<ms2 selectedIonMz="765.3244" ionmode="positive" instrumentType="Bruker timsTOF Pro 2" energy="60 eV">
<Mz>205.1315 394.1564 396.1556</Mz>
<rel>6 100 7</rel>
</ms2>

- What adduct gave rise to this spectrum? [2M+Na]+
- State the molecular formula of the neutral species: C20H25N3O2S
- Please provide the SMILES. O=C(c1cccn1Cc1cccs1)N1CCC(N2CCCCC2=O)CC1
